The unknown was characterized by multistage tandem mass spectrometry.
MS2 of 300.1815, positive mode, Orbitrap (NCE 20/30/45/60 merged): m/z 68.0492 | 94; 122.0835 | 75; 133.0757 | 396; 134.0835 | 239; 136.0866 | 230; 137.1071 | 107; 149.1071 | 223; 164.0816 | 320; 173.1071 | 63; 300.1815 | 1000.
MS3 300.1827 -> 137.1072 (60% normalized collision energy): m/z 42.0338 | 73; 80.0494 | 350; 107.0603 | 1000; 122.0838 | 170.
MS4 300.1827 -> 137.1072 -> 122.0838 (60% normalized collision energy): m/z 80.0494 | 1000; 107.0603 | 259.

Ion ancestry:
C16H22N5O+ -(C8H9N3O)-> C8H13N2+ -(CH3)-> C7H10N2+
1. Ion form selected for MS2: [M+H]+
2. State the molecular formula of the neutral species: C16H21N5O
3. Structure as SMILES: Cc1nc2n(n1)CC(C(=O)Nc1ccccc1N(C)C)CC2
